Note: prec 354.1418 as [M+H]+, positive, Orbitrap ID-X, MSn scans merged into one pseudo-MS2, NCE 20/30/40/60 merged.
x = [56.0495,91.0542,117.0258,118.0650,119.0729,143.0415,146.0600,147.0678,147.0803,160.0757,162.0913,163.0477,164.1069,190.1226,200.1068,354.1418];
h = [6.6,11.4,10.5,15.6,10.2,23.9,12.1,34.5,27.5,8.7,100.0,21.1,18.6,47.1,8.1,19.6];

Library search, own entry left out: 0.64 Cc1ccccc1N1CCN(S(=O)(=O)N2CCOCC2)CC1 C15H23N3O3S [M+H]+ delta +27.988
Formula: C17H18F3N3O2
Signature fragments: 91.0542 = benzyl/tropylium
Substructure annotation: amide; methoxy; benzene ring; pyrazole; trifluoromethyl
In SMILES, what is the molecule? COc1cccc2c1CN(C(=O)C(C)n1ccc(C(F)(F)F)n1)CC2
